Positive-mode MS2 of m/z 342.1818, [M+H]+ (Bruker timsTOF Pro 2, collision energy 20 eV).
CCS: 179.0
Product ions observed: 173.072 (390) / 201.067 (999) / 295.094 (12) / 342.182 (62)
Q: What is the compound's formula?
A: C19H23N3O3
Q: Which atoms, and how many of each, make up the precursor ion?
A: C19H24N3O3+
Q: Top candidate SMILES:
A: Cc1nn(CC(=O)N(CC2CCOC2)C2CC2)c(=O)c2ccccc12
Q: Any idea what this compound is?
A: N-cyclopropyl-2-(4-methyl-1-oxo-1,2-dihydrophthalazin-2-yl)-N-[(oxolan-3-yl)methyl]acetamide
